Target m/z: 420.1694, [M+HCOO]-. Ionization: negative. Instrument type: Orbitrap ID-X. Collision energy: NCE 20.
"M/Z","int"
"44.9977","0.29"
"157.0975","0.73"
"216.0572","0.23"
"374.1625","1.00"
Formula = C18H22FN5O3
Rdbe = 10
Smiles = COCC(=O)N1CCN(C(=O)NCc2ccc(-n3ccnc3)c(F)c2)CC1
